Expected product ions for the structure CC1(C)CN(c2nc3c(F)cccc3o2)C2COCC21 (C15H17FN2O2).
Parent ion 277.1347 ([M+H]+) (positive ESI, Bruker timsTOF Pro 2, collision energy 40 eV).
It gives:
mz,RelativeIntensity,Annotation
277.135,62,C15H18FN2O2+
259.124,6,C15H16FN2O+
247.125,15,C14H16FN2O+
231.093,8,C13H12FN2O+
207.093,20,C11H12FN2O+
203.062,6,C11H8FN2O+
195.057,11,C9H8FN2O2+
191.062,6,C10H8FN2O+
179.062,5,C9H8FN2O+
177.046,13,C9H6FN2O+
166.055,10,C8H7FN2O+
165.046,100,C8H6FN2O+
153.046,48,C7H6FN2O+
140.107,4,C8H14NO+
138.035,9,C7H5FNO+
107.086,4,C8H11+
95.086,7,C7H11+
91.055,6,C7H7+
79.055,5,C6H7+
